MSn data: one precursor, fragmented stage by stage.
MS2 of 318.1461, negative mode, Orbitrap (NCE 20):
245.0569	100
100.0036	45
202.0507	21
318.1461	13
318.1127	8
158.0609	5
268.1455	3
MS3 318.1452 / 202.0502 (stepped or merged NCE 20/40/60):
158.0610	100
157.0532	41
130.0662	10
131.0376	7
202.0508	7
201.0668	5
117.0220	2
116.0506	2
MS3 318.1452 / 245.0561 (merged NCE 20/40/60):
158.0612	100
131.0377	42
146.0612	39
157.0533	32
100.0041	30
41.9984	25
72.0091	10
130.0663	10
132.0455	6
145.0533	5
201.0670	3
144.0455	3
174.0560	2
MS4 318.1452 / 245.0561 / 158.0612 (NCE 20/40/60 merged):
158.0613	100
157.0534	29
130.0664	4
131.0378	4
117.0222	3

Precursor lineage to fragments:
C16H20N3O4-, minus C5H12N2O gives C11H8NO3-
C16H20N3O4-, minus C4H11N gives C12H9N2O4-, minus C2HNO3 gives C10H8NO-
ADDUCT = [M-H]-
FORMULA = C16H21N3O4
SMILES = CC(C)N(C)C(=O)NC(Cc1c[nH]c2ccc(O)cc12)C(=O)O
